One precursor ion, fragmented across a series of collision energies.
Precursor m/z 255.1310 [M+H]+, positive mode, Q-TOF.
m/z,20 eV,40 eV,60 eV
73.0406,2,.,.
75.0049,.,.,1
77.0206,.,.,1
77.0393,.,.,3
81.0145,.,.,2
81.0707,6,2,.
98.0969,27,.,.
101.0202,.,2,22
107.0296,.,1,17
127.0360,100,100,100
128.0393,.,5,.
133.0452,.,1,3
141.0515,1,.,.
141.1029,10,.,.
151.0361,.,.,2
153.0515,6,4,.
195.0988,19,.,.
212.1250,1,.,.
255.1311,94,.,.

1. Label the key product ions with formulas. 195.0988 C12H13F2+, 141.1029 C7H13N2O+, 127.0360 C7H5F2+, 107.0296 C7H4F+, 98.0969 C6H12N+
2. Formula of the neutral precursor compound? C13H16F2N2O
3. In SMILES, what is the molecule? NC(=O)NCC1(c2ccc(F)cc2F)CCCC1
4. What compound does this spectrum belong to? {[1-(2,4-difluorophenyl)cyclopentyl]methyl}urea
